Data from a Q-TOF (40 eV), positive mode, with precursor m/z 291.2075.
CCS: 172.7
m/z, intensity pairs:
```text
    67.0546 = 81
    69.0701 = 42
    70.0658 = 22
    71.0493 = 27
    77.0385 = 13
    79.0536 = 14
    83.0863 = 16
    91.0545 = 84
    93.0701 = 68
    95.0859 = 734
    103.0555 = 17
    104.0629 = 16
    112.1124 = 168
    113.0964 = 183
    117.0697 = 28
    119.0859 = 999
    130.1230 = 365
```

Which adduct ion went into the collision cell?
[M+H]+
Predicted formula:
C17H26N2O2
Connectivity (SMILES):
C1(CNC(=O)NCc2cc(C)cc(C)c2)CCCC(C)O1
Record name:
1-[(3,5-dimethylphenyl)methyl]-3-[(6-methyloxan-2-yl)methyl]urea
